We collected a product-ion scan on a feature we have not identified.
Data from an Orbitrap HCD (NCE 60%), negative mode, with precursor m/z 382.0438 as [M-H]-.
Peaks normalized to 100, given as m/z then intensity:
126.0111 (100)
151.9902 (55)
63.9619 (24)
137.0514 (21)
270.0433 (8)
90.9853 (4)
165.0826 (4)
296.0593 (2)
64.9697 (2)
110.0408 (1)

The [M-H]- assignment implies a neutral mass of 382.0438 + 1.0073 = 383.0511 Da.
Elemental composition C16H15ClFN3O3S (+1.1 ppm, RDBE 10), picked from 89 formulas within 5 ppm.
Fragment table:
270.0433 C14H9ClN3O-, loss of C2H5FO2S
165.0826 C9H10FN2-, loss of C7H4ClNO3S
151.9902 C7H3ClNO-, loss of C9H11FN2O2S
137.0514 C7H6FN2-, loss of C9H8ClNO3S
90.9853 C2H3O2S-, loss of C14H11ClFN3O
63.9619 O2S-, loss of C16H14ClFN3O
Cleaved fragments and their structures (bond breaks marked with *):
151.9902 *C(=O)Cc1ccc(Cl)cn1
90.9853 *CCS(*)(=O)=O
Conclusion: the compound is O=C(Cc1ccc(Cl)cn1)Nc1cc(N2CCCS2(=O)=O)ccc1F, formula C16H15ClFN3O3S.
